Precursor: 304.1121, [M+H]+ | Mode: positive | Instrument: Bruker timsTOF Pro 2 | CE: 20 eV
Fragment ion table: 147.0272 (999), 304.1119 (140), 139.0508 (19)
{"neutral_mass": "303.1041", "formula": "C15H17N3O2S", "precursor_ion": "C15H18N3O2S+", "fragments": "147.0272 C9H7S+", "smiles": "NC(=O)C1CN(Cc2csc3ccccc23)CC1C(N)=O"}
